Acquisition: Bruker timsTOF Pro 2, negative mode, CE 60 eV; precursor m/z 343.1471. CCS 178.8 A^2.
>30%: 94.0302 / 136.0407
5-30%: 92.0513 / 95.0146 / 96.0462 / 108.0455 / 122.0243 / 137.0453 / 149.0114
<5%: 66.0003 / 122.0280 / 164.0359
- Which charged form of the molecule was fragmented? [M-H]-
- PRECURSOR_FORMULA: C19H20FN2O3-
- Based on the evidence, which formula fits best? C19H21FN2O3
- double_bond_equivalents: 10
- Resolved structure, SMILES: Cc1cc(O)cc(=O)n1CC(=O)N1CCC(Cc2ccc(F)cc2)C1
